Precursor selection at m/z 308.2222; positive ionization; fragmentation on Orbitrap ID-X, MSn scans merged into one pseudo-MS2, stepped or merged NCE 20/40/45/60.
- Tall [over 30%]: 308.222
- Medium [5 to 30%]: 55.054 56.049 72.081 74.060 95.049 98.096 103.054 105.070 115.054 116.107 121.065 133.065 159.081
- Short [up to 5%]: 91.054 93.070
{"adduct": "[M+H]+", "neutral_mass": "307.2147", "formula": "C18H29NO3", "name": "Levobetaxolol", "smiles": "CC(C)NCC(O)COc1ccc(CCOCC2CC2)cc1"}
